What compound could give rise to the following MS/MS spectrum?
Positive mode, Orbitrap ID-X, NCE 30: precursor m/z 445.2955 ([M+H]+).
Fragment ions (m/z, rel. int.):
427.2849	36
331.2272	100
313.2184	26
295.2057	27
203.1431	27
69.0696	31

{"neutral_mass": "444.2876", "precursor_ion": "C27H41O5+", "fragments": "427.2849 C27H39O4+; 331.2272 C21H31O3+; 69.0696 C5H9+", "neutral_losses": "H2O (water) to 427.2849", "diagnostic_ions": "69.0696 = prenyl cation", "formula": "C27H40O5", "rdbe": "8", "class": "Prenol lipids / Triterpenoids", "np_class": "Terpenoids > Steroids > Spirostane steroids", "groups": "ketone; alcohol; steroid-type tetracycle", "smiles": "C12=CC(=O)C3(C)C(CC4OC5(CCC(C)CO5)C(C)C43)C1CCC1CC(O)C(O)CC21C", "name": "9(11)-Dehydromanogenin", "reported_from": "Agave vivipara, Agave cantala"}
